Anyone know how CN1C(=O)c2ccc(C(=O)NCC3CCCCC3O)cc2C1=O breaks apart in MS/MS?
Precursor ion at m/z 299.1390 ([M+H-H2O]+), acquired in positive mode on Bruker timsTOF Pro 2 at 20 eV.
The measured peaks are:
major (over 30%) | 95.087 [C7H11+]	188.035 [C10H6NO3+]	205.061 [C10H9N2O3+]	299.140 [C17H19N2O3+]
moderate (5 to 30%) | 217.060 [C11H9N2O3+]
